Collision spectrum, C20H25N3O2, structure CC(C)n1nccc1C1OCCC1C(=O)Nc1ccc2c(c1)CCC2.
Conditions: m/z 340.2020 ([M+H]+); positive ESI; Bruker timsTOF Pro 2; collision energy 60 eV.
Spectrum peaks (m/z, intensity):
121.0765:999[C7H9N2+] 81.0450:901[C4H5N2+] 119.0605:669[C7H7N2+] 94.0656:605[C6H8N+] 92.0499:427[C6H6N+] 132.0811:335[C9H10N+] 115.0546:258[C9H7+] 80.0496:221[C5H6N+] 117.0701:204[C9H9+] 95.0244:180[C4H3N2O+] 77.0389:179[C6H5+] 109.0763:145[C6H9N2+] 194.0966:144[C14H12N+] 105.0705:143[C8H9+] 91.0547:140[C7H7+]
